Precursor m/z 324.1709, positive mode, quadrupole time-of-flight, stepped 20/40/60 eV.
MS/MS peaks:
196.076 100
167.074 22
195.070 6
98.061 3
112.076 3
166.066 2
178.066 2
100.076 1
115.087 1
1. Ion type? [M+H]+
2. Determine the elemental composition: C19H21N3O2
3. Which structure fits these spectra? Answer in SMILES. O=C(NC1COC2(CNC2)C1)c1ccccc1Nc1ccccc1
